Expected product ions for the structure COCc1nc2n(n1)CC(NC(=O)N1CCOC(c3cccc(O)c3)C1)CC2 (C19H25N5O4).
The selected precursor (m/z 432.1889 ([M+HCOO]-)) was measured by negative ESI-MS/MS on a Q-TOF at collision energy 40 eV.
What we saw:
121.029 45 C7H5O2-
135.045 14 C8H7O2-
148.076 24 C9H10NO-
164.083 2 C8H10N3O-
178.087 100 C10H12NO2-
204.067 6 C11H10NO3-
207.089 11 C9H11N4O2-
386.185 5 C19H24N5O4-
